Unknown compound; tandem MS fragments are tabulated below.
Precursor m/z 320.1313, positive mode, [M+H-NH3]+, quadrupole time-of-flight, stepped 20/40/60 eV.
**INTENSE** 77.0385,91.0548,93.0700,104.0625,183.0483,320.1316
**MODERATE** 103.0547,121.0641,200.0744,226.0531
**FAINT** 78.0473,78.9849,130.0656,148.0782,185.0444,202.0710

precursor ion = C17H22NO3S+
diagnostic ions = 91.0548 = benzyl/tropylium, 77.0385 = phenyl
formula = C17H24N2O3S
groups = amide, primary amine, benzene ring
smiles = N(CCc1ccccc1S(C)(=O)=O)C(=O)C1CC2CC(N)C2C1
name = rac-(1R,5R,6S)-6-amino-N-[2-(2-methanesulfonylphenyl)ethyl]bicyclo[3.2.0]heptane-3-carboxamide
